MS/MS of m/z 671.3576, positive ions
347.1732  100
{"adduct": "[2M+Na]+", "formula": "C20H24N2O2", "precursor_ion": "C40H48N4NaO4+", "fragments": "347.1732 C20H24N2NaO2+", "instrument": "Bruker timsTOF Pro 2", "collision_energy": "40 eV", "ccs": "259.0"}
